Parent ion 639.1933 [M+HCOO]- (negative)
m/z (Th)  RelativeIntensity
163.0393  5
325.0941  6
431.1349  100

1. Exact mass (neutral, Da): 594.1949
2. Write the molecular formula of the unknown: C28H34O14
3. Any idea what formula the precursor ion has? C29H35O16-
4. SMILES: O=C(C=Cc1ccc(OC2OC(CO)C(O)C(O)C2O)cc1)OCc1ccc(OC2OC(CO)C(O)C(O)C2O)cc1
5. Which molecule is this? Shancigusin I
6. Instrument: Orbitrap ID-X
7. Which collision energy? NCE 15
